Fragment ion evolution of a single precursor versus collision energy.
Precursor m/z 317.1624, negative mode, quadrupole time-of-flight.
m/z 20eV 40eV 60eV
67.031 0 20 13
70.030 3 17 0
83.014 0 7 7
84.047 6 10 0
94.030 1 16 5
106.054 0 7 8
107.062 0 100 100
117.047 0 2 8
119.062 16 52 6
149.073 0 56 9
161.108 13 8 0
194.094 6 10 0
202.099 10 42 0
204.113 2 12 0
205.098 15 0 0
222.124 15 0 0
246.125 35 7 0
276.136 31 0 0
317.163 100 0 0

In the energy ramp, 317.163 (C16H21N4O3-) starts as the base peak and 107.062 (C6H7N2-) ends as it.
Q: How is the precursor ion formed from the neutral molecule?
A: [M-H]-
Q: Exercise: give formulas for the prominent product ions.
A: 276.136 C14H18N3O3-; 222.124 C11H16N3O2-; 205.098 C11H13N2O2-; 202.099 C11H12N3O-; 194.094 C9H12N3O2-; 161.108 C10H13N2-; 149.073 C8H9N2O-; 119.062 C7H7N2-
Q: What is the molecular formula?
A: C16H22N4O3
Q: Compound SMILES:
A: n1oc(CNC(=O)C2CCOC2c2ccnn2C(C)C)cc1C
